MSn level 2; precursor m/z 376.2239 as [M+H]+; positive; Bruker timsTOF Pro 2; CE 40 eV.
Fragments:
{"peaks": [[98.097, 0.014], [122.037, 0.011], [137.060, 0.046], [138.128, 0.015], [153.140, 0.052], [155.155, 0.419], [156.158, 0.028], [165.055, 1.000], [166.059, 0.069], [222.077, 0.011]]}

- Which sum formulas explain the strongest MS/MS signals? 165.055 C9H9O3+, 155.155 C9H19N2+, 153.140 C9H17N2+
- Give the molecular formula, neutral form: C20H29N3O4
- Molecular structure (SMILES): COc1ccc(C(=O)NCC(=O)N2CC3CCCCN3CC2C)cc1OC
